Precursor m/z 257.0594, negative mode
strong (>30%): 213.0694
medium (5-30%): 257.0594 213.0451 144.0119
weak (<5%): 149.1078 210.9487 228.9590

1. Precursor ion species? [M-H]-
2. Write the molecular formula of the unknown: C10H14N2O4S
3. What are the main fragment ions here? 213.0694 C9H13N2O2S-, 213.0451 C9H11NO3S-, 144.0119 C5H6NO2S-
4. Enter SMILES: Cn1cc(S(=O)(=O)N2CCCC2)cc1C(=O)O
5. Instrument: Orbitrap ID-X
6. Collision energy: NCE 15%
